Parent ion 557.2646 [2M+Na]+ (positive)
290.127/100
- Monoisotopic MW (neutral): 267.1372
- Formula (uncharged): C16H17N3O
- Fragment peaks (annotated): 290.127 C16H17N3NaO+
- Which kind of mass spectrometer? Bruker timsTOF Pro 2
- Energy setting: 20 eV
- Collision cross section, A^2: 232.9
